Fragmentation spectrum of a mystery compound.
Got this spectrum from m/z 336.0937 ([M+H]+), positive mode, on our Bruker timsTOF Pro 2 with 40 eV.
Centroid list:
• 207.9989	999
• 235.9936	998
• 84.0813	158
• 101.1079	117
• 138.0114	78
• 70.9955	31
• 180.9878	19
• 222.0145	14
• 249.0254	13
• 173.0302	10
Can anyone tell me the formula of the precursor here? C16H19ClN3OS+
From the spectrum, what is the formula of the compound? C16H18ClN3OS
Which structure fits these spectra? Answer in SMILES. C1CC(CN)CN1C(=O)Cc1csc(-c2ccccc2Cl)n1
